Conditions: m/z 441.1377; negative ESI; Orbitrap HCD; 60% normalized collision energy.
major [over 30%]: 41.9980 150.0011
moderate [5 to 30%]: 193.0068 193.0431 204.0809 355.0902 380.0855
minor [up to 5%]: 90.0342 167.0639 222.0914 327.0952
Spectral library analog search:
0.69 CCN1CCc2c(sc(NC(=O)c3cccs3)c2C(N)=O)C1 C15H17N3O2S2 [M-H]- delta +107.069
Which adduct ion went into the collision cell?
[M-H]-
Monoisotopic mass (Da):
442.1463
Assigned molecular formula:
C25H22N4O2S
Determine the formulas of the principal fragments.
380.0855 C23H14N3OS-, 355.0902 C22H15N2OS-, 193.0431 C9H9N2OS-, 193.0068 C8H5N2O2S-, 150.0011 C7H4NOS-, 41.9980 CNO-
What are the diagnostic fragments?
41.9980 = cyanate
Top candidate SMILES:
c1c(-c2ccccc2)nc2ccccc2c1C(=O)Nc1sc2c(c1C(N)=O)CCN(C)C2
